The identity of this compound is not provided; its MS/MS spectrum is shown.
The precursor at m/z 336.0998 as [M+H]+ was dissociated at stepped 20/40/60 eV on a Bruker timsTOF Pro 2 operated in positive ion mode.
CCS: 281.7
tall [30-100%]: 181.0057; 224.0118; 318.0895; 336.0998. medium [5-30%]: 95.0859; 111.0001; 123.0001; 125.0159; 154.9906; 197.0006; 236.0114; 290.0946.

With [M+H]+ as the ion type, we get M = 336.0998 - 1.0073 = 335.0925.
Mass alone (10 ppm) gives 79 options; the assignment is C17H18ClNO4, error +0.3 ppm, RDBE 9.
Identify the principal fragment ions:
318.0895 C17H17ClNO3+, loss of water (H2O)
290.0946 C16H17ClNO2+, loss of CH2O2
236.0114 C11H7ClNO3+, loss of C6H12O
224.0118 C10H7ClNO3+, loss of C7H12O
181.0057 C9H6ClO2+, loss of C8H13NO2
125.0159 C7H6Cl+, loss of C10H13NO4; chlorobenzyl
95.0859 C7H11+, loss of C10H8ClNO4
Candidate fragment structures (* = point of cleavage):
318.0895 *C1(CNC(=O)c2cc(=O)c3cc(Cl)ccc3o2)CCCCC1
236.0114 *CNC(=O)c1cc(=O)c2cc(Cl)ccc2o1
224.0118 *NC(=O)c1cc(=O)c2cc(Cl)ccc2o1
181.0057 *c1cc(=O)c2cc(Cl)ccc2o1
Compound: C(NC(=O)c1cc(=O)c2cc(Cl)ccc2o1)C1(O)CCCCC1; Formula: C17H18ClNO4
